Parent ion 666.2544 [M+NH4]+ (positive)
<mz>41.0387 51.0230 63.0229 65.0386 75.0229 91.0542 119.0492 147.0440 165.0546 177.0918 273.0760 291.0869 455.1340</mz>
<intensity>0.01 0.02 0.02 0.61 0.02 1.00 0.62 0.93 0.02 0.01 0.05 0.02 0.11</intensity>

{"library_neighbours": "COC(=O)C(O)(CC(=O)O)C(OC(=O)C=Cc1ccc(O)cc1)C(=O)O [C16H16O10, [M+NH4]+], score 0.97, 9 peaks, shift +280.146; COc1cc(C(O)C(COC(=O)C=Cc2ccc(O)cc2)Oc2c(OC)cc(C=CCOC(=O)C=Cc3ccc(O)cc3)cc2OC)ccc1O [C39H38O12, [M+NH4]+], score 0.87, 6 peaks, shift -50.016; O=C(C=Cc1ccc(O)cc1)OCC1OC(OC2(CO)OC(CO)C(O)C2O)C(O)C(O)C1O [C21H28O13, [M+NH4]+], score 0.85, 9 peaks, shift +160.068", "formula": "C35H36O12", "fragments": "455.1340 C24H23O9+; 273.0760 C15H13O5+; 147.0440 C9H7O2+; 119.0492 C8H7O+; 91.0542 C7H7+; 65.0386 C5H5+", "diagnostic_ions": "147.0440 = coumaroyl acylium; 91.0542 = benzyl/tropylium", "class": "Cinnamic acids and derivatives / Hydroxycinnamic acids and derivatives", "name": "feroxin B", "smiles": "CC1CC(OC2OC(COC(=O)C=Cc3ccc(O)cc3)C(OC(=O)C=Cc3ccc(O)cc3)C(O)C2O)Cc2cc(O)cc(O)c21", "instrument": "Orbitrap ID-X, MSn scans merged into one pseudo-MS2", "collision_energy": "stepped or merged NCE 15/20/40/60"}
